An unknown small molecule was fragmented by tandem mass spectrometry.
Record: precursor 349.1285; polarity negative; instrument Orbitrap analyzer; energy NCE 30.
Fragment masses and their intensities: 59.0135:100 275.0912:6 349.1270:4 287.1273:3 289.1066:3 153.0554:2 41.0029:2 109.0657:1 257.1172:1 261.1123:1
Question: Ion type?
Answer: [M-H]-
Question: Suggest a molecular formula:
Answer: C18H22O7
Question: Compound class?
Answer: 1-benzopyrans
Question: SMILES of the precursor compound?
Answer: COc1cc(OC)c2c(=O)cc(CC(O)CCCCC(=O)O)oc2c1
